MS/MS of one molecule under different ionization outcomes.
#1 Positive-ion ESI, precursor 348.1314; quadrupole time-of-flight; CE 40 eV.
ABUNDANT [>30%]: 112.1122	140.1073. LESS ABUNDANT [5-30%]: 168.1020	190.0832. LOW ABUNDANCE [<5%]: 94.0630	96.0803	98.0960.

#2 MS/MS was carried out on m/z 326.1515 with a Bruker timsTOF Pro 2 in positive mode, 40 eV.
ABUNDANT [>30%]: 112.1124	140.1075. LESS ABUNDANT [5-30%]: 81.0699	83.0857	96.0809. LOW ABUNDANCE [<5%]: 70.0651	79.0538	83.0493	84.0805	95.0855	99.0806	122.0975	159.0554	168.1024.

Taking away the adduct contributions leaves 325.1422 from 348.1314 as [M+Na]+; 325.1442 from 326.1515 as [M+H]+.
{"formula": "C18H19N3O3", "fragments": "from the [M+Na]+ precursor, 140.1073 C8H14NO+; 112.1122 C7H14N+; 96.0803 C6H10N+", "smiles": "O=C1CCCCCCN1Cc1nc(-c2cc3ccccc3o2)no1"}
